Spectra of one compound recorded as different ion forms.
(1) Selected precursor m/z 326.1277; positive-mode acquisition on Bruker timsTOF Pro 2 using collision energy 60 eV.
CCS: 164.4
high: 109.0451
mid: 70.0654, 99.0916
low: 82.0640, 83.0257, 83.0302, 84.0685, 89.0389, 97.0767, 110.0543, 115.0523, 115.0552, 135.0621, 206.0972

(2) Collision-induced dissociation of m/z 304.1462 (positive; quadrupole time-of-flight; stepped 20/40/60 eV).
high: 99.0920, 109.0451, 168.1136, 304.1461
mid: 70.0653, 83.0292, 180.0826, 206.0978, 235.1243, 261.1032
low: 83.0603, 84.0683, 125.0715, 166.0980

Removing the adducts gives 303.1385 from 326.1277 as [M+Na]+, 303.1389 from 304.1462 as [M+H]+.
formula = C16H18FN3O2
fragments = from the [M+H]+ precursor, 261.1032 C14H14FN2O2+, 235.1243 C13H16FN2O+, 168.1136 C8H14N3O+, 109.0451 C7H6F+, 99.0920 C5H11N2+
smiles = O=C(Cc1ccccc1F)N1CCN(Cc2ccon2)CC1
